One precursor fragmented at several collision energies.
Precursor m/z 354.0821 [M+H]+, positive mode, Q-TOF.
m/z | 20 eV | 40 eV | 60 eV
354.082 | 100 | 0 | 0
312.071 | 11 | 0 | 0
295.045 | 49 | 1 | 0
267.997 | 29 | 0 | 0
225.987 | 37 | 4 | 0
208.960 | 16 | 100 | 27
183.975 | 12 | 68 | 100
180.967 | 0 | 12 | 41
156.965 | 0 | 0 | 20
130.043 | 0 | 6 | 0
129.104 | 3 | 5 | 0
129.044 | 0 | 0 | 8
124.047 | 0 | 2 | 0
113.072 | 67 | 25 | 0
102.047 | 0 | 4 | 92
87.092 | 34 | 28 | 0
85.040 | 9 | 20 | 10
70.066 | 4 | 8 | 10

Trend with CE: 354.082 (C15H21BrN3O2+) dominant early, 183.975 (C7H7BrN+) dominant late.
FORMULA	C15H20BrN3O2
SMILES	CC(=O)NC(CC(=O)N1CCC(N)C1)c1ccc(Br)cc1
NAME	N-{3-[(3R)-3-aminopyrrolidin-1-yl]-1-(4-bromophenyl)-3-oxopropyl}acetamide
